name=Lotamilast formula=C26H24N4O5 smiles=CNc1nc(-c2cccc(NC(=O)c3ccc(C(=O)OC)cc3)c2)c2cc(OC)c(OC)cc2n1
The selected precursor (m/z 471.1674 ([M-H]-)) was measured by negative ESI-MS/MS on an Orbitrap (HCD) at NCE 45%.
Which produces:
# high [30-100%]
455.135 [C25H19N4O5-], 121.029 [C7H5O2-], 293.103 [C16H13N4O2-], 441.119 [C24H17N4O5-], 321.098 [C17H13N4O3-], 471.165 [C26H23N4O5-]
# mid [5-30%]
320.090, 427.140 [C24H19N4O4-], 440.113 [C24H16N4O5-], 319.082 [C17H11N4O3-], 305.067, 291.088 [C16H11N4O2-], 368.126, 438.129, 397.129 [C23H17N4O3-], 306.076
